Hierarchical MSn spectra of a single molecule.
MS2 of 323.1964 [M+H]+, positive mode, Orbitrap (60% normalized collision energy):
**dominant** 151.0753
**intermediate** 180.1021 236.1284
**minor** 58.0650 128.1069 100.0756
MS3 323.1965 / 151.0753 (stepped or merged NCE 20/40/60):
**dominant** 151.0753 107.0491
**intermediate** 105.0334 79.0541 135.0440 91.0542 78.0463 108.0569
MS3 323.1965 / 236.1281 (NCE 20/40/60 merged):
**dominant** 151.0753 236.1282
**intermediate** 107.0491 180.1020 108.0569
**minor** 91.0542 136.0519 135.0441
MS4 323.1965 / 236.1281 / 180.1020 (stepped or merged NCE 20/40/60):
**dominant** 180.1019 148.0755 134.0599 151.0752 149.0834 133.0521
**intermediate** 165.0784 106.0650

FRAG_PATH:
C17H27N2O4+, minus C8H16N2O2 gives C9H11O2+
C17H27N2O4+, minus C4H9NO gives C13H18NO3+, minus C3H4O gives C10H14NO2+
{"formula": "C17H26N2O4", "smiles": "COc1ccc(CC(=O)NCCCN2CCOCC2)cc1OC"}
